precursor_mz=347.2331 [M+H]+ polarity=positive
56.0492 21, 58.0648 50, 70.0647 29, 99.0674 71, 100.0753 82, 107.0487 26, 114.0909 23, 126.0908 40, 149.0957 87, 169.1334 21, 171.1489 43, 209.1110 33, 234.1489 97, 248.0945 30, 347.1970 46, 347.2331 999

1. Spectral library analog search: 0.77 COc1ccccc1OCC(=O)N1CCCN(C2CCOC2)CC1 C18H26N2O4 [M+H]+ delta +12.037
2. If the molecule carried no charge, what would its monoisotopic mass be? 346.2256
3. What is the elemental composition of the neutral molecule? C20H30N2O3
4. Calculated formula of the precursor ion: C20H31N2O3+
5. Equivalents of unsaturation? 7
6. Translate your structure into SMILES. C(C)(C)c1ccc(OCC(=O)N2CCCN(C3CCOC3)CC2)cc1
7. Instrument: Orbitrap ID-X
8. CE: NCE 20/45/60 merged
